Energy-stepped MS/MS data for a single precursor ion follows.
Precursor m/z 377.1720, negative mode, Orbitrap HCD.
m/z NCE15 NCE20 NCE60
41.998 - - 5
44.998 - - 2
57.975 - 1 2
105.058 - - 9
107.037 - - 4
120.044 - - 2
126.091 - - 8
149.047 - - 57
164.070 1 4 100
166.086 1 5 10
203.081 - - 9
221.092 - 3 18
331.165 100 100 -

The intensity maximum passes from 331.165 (C18H23N2O4-) at low energy to 164.070 (C9H10NO2-) at high energy.
Question: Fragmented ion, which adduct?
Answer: [M+HCOO]-
Question: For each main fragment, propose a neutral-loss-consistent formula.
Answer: 331.165 C18H23N2O4-; 221.092 C11H13N2O3-; 164.070 C9H10NO2-
Question: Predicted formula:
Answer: C18H24N2O4
Question: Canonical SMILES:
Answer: COC(=O)c1ccc(NC(=O)CNC(=O)C2CCCCC2)c(C)c1
